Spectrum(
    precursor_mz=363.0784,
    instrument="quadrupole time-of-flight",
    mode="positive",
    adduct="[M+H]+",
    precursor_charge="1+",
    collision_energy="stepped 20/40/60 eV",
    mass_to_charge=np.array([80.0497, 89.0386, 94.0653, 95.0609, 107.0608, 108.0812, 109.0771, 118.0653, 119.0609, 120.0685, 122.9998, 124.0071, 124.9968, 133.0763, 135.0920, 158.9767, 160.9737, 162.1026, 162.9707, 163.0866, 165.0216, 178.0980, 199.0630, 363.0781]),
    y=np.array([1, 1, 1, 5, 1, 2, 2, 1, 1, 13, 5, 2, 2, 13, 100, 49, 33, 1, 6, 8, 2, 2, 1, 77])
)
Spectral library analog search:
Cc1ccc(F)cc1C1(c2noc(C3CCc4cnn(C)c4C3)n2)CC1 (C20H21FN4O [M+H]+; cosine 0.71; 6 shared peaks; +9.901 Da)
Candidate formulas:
C13H19N2O6PS (+2.7 ppm), C17H16Cl2N4O (+2.8 ppm), C15H20ClO6P (+7.0 ppm), C13H16F2N4O2S2 (+7.9 ppm); 144 CHNOPSFCl formulas within 10 ppm
Which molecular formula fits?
C17H16Cl2N4O
What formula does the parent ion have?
C17H17Cl2N4O+
MS2 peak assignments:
158.9767 C7H5Cl2+; 135.0920 C8H11N2+; 133.0763 C8H9N2+; 122.9998 C7H4Cl+; 120.0685 C7H8N2+
Resolved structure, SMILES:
Cc1cn2c(n1)CC(c1nc(Cc3ccc(Cl)cc3Cl)no1)CC2
Proposed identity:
3-[(2,4-dichlorophenyl)methyl]-5-{2-methyl-5H,6H,7H,8H-imidazo[1,2-a]pyridin-7-yl}-1,2,4-oxadiazole
